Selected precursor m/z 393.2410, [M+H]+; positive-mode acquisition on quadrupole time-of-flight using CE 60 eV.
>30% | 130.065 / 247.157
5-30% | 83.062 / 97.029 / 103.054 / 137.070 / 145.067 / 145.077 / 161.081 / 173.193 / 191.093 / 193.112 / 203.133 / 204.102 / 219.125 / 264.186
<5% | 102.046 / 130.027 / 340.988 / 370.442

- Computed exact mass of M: 392.2325
- Report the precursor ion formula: C22H29N6O+
- Top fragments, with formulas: 247.157 C13H19N4O+, 219.125 C11H15N4O+, 204.102 C10H12N4O+, 191.093 C9H11N4O+, 161.081 C8H9N4+, 145.077 C9H9N2+, 130.065 C9H8N+
- Fragment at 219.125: C11H15N4O+
- what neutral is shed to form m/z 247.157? C9H10N2
- Which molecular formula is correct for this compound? C22H28N6O
- Ring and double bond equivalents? 12
- Which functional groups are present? secondary amine; aniline nitrogen; benzene ring; indole; piperidine; morpholine; pyrimidine
- Give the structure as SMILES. c1cc(CNC2CCCN(c3cc(N4CCOCC4)ncn3)C2)c2cc[nH]c2c1
